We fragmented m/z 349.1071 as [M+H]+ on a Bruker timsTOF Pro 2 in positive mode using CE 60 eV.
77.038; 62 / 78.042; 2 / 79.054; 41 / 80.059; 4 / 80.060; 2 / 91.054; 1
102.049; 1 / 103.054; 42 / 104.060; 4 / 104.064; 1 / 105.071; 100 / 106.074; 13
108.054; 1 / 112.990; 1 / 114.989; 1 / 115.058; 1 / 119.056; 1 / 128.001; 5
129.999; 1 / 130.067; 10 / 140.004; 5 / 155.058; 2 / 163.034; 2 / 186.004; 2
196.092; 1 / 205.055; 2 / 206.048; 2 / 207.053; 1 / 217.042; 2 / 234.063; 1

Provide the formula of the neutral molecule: C16H17ClN4O3
Q: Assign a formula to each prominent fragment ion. 128.001 C4H3ClN3+; 105.071 C8H9+; 103.054 C8H7+; 79.054 C6H7+; 77.038 C6H5+
Structure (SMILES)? O=C(O)CCNC(=O)c1nc(NCCc2ccccc2)ncc1Cl
Chemical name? 3-({5-chloro-2-[(2-phenylethyl)amino]pyrimidin-4-yl}formamido)propanoic acid
